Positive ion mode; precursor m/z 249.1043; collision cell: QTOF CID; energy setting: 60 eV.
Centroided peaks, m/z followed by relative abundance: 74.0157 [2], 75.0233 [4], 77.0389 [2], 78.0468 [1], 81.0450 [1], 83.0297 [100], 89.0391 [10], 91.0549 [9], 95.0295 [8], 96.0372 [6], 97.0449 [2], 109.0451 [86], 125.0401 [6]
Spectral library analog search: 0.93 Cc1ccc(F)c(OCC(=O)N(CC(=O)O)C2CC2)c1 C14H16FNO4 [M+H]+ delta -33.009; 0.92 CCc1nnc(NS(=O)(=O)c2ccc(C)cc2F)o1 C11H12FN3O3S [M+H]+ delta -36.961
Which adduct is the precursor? [M+H]+
Suggest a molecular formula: C13H13FN2O2
What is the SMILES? Cc1ccc(OCc2nc(C3CC3)no2)cc1F
